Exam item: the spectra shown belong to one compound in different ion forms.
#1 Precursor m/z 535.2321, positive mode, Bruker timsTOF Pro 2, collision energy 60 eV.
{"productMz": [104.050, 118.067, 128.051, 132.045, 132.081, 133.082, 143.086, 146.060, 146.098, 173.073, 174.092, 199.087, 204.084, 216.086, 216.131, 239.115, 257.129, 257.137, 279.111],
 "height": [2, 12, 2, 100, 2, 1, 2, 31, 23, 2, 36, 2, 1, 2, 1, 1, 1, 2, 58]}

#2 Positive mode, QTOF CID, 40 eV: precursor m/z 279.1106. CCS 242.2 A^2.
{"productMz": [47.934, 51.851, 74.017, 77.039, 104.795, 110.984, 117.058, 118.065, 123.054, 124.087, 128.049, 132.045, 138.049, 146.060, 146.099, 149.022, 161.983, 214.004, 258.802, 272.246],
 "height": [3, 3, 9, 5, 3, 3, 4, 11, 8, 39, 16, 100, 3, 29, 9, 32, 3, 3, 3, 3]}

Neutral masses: 256.1214 from 535.2321 as [2M+Na]+; 256.1214 from 279.1106 as [M+Na]+.
{"formula": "C15H16N2O2", "fragments": "from the [2M+Na]+ precursor, 279.111 C15H16N2NaO2+, 174.092 C11H12NO+, 146.098 C10H12N+, 146.060 C9H8NO+, 132.045 C8H6NO+", "smiles": "Cc1cc(C(=O)N2c3ccccc3CCC2C)no1"}
